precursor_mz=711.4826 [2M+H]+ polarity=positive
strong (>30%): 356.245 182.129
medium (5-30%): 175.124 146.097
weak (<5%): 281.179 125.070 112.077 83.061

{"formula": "C20H29N5O", "fragments": "356.245 C20H30N5O+, 182.129 C9H16N3O+, 175.124 C11H15N2+, 146.097 C10H12N+, 83.061 C4H7N2+", "smiles": "CN1CCOC(CNC(c2cccnc2)C2CCC2)C1c1cncn1C", "instrument": "Bruker timsTOF Pro 2", "collision_energy": "20/40/60 eV combined", "ccs": "264.1"}
